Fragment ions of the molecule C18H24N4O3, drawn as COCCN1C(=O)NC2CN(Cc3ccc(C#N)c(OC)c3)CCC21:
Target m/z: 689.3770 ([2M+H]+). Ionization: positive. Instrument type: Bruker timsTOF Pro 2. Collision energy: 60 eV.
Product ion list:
345.191   27
313.167   100
128.107   11
